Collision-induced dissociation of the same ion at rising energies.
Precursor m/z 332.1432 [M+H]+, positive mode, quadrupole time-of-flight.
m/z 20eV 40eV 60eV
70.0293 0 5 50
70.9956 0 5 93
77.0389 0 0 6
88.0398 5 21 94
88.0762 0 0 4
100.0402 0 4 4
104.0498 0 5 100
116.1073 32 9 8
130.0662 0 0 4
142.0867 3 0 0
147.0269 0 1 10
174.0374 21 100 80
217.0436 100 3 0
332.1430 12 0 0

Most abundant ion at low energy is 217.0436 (C11H9N2OS+); at high energy it is 104.0498 (C7H6N+).
Question: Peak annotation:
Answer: 217.0436 C11H9N2OS+, 174.0374 C10H8NS+, 116.1073 C6H14NO+, 104.0498 C7H6N+, 88.0398 C3H6NO2+, 70.0293 C3H4NO+
Question: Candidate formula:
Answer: C17H21N3O2S
Question: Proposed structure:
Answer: CC1CCOCCN1C(=O)NCc1csc(-c2ccccc2)n1
